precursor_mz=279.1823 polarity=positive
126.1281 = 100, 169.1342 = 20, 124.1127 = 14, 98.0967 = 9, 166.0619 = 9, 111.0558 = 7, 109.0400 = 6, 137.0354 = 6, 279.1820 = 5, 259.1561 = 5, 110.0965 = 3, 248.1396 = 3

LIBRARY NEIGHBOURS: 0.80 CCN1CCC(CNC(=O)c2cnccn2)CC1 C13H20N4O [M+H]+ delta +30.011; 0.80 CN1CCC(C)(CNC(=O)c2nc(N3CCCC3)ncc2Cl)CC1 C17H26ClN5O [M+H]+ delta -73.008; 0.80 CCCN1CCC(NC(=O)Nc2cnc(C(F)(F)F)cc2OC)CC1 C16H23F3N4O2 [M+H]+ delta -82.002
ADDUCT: [M+H]+
CANDIDATE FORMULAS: C11H23FN4O3 (-1.4 ppm), C14H22N4O2 (+2.7 ppm), C11H26N4O2S (-9.4 ppm); 8 CHNOPSFCl formulas within 10 ppm
FORMULA: C14H22N4O2
FRAGMENTS: 169.1342 C9H17N2O+, 166.0619 C7H8N3O2+, 126.1281 C8H16N+, 124.1127 C8H14N+, 98.0967 C6H12N+
SMILES: COc1cc(C(=O)NCC2(C)CCN(C)CC2)ncn1
INSTRUMENT: Bruker timsTOF Pro 2
COLLISION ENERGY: 40 eV
CCS: 164.9
